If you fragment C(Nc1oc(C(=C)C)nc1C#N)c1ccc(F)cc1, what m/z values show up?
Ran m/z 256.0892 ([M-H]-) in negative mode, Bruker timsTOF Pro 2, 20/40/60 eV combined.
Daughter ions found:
LOW (below 5%)	106.005 [C4N3O-] 202.068 [C12H9FNO-] 229.079 [C13H10FN2O-] 256.089 [C14H11FN3O-]
MID (5-30%)	119.025 [C6H3N2O-]
HIGH (above 30% of base peak)	120.033 [C6H4N2O-] 147.044 [C7H5N3O-]
